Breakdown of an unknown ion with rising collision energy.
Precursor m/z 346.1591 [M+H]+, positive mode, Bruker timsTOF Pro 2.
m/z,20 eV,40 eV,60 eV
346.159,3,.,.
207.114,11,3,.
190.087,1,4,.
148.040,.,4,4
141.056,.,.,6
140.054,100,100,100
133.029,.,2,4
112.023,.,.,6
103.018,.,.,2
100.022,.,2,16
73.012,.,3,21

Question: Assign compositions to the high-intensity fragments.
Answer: 207.114 C11H15N2O2+, 140.054 C7H10NS+, 100.022 C4H6NS+
Question: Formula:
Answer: C18H23N3O2S
Question: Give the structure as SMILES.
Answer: CCN(C)C(=O)c1cccc(C(=O)NC(C)(C)c2ncc(C)s2)c1
Question: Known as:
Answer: N1-ethyl-N1-methyl-N3-[2-(5-methyl-1,3-thiazol-2-yl)propan-2-yl]benzene-1,3-dicarboxamide
